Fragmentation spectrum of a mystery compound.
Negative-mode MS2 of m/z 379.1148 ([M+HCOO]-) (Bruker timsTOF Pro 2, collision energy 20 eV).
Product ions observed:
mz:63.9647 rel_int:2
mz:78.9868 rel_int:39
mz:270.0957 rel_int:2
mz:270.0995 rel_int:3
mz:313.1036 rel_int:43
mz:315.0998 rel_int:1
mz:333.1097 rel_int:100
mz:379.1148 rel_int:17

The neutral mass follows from [M+HCOO]- as 379.1148 - 44.9982 = 334.1166 Da.
Accurate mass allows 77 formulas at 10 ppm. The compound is C14H20F2N2O3S (+1.0 ppm, 5 rings plus double bonds).
Identify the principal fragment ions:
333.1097 C14H19F2N2O3S-, loss of formic acid from the adduct (CH2O2)
78.9868 CH3O2S-, loss of C14H18F2N2O3
Rough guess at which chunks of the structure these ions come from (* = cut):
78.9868 *S(C)(=O)=O
It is 1-[1-(2,5-difluorophenyl)propyl]-3-(3-methanesulfonylpropyl)urea, C14H20F2N2O3S; SMILES string CCC(NC(=O)NCCCS(C)(=O)=O)c1cc(F)ccc1F.
